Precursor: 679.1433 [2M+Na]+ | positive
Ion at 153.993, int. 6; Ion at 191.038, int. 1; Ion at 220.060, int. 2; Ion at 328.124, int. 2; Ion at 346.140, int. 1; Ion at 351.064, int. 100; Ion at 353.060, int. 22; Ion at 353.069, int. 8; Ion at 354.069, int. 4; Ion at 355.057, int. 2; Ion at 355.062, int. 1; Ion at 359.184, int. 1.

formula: C13H17ClN4O2S
instrument: Bruker timsTOF Pro 2
collision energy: 60 eV
ccs: 253.6
